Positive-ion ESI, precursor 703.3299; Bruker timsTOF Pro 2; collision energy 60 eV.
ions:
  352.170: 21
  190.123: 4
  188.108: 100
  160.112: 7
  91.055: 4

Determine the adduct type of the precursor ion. [2M+H]+. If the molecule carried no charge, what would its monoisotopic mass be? 351.1617. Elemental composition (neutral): C17H25N3O3S. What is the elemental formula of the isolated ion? C34H51N6O6S2+. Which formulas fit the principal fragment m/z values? 188.108 C12H14NO+, 160.112 C11H14N+, 91.055 C7H7+. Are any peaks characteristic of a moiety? 91.055 = benzyl/tropylium. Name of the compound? 1-methanesulfonyl-4-{[4-(pyrrolidine-1-carbonyl)phenyl]methyl}piperazine. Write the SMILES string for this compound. CS(=O)(=O)N1CCN(Cc2ccc(C(=O)N3CCCC3)cc2)CC1.
